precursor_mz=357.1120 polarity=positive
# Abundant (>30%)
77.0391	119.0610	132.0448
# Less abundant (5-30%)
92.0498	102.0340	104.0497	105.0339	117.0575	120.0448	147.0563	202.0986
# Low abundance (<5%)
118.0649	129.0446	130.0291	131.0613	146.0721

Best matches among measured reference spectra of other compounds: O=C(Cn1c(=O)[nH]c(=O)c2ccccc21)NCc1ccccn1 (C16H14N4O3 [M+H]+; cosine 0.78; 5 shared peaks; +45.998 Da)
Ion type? [M+H]+
Mass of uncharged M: 356.1040
Candidate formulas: C18H17ClN4O2 (+2.0 ppm), C14H10F2N10 (-3.0 ppm), C19H12N6O2 (+7.2 ppm), C18H22F2OS2 (-9.2 ppm); 110 CHNOPSFCl formulas within 10 ppm
Formula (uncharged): C18H17ClN4O2
Identify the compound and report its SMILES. CCc1nnc(CNc2ccccc2C(=O)Nc2ccc(Cl)cc2)o1
Instrument: Bruker timsTOF Pro 2
Energy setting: 60 eV
Collision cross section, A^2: 187.5
